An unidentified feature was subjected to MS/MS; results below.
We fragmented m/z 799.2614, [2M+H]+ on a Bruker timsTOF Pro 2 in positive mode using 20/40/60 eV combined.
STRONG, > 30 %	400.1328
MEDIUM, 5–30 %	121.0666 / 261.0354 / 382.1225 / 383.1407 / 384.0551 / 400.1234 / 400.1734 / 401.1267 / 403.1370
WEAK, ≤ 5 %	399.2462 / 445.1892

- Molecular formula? C20H21N3O4S
- Tentative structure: O=C(Nc1ccc(S(=O)(=O)N2CC3CC4CC3C2C4O)cc1)c1ccccn1
